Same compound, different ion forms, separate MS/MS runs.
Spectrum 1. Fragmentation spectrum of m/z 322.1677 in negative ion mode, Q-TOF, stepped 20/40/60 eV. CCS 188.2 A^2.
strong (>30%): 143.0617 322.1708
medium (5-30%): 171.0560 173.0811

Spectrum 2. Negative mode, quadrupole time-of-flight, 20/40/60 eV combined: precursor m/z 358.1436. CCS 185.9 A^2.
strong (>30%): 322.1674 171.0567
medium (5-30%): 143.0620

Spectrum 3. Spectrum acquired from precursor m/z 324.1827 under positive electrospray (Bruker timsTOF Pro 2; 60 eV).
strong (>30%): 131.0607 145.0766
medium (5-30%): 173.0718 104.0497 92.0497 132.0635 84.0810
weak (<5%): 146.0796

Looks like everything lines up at 323.1750 from 322.1677 as [M-H]-, 323.1742 from 358.1436 as [M+Cl]-, 323.1754 from 324.1827 as [M+H]+ neutral.
- MolecularFormula: C18H21N5O
- What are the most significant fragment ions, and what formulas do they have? from the [M+Cl]- precursor, 322.1674 C18H20N5O-; 171.0567 C10H7N2O-; 143.0620 C9H7N2-
- Annotated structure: O=C(CCc1nc2ccccc2[nH]1)N1CCCC(n2cccn2)C1
